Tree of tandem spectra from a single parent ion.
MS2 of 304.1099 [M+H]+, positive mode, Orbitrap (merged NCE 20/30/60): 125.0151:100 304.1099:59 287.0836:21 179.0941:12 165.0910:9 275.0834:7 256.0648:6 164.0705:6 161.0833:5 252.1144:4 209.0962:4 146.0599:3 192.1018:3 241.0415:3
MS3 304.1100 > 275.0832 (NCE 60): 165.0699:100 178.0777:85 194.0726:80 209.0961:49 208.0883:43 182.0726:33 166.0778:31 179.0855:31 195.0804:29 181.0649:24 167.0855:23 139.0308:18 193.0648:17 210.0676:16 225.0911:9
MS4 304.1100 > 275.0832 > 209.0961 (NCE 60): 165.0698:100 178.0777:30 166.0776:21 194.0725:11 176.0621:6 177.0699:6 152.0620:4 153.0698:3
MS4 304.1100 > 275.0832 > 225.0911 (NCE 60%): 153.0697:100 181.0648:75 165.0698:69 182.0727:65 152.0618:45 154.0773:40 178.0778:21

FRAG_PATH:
C17H19ClNO2+ -(CH3N)-> C16H16ClO2+ -(CH3ClO)-> C15H13O+
C17H19ClNO2+ -(CH3N)-> C16H16ClO2+ -(CH3Cl)-> C15H13O2+
Question: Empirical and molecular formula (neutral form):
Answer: C17H18ClNO2
Question: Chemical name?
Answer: 1-(4-chlorophenyl)-6,7-dimethoxy-1,2,3,4-tetrahydroisoquinoline
Question: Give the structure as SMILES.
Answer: COc1cc2c(cc1OC)C(c1ccc(Cl)cc1)NCC2
